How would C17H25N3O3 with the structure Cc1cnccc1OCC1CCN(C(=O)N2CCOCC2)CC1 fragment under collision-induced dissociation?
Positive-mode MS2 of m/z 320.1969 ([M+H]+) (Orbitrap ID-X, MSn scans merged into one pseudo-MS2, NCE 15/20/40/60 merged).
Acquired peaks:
+++ [30-100%]:
70.029 [C3H4NO+], 114.055 [C5H8NO2+], 211.144 [C11H19N2O2+]
++ [5-30%]:
42.034 [C2H4N+], 82.065 [C5H8N+], 320.197 [C17H26N3O3+]
+ [0-5%]:
110.060 [C6H8NO+]
